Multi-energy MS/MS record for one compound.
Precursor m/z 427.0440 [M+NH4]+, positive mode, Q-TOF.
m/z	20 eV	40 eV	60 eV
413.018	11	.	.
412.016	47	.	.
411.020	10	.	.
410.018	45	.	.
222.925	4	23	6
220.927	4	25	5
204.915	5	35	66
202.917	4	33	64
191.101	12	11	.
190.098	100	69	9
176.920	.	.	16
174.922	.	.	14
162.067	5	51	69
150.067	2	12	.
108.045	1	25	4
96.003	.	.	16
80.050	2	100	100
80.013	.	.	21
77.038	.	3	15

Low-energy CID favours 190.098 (C10H12N3O+), whereas high-energy CID favours 80.050 (C5H6N+).
1. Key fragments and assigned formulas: 410.018 C16H17BrN3O3S+; 220.927 C6H6BrO2S+; 202.917 C6H4BrOS+; 190.098 C10H12N3O+; 174.922 C5H4BrS+; 162.067 C8H8N3O+; 150.067 C7H8N3O+; 108.045 C6H6NO+
2. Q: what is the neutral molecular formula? C16H16BrN3O3S
3. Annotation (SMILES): CC(C)(c1noc(C2(C#N)CCC2)n1)S(=O)(=O)c1ccc(Br)cc1
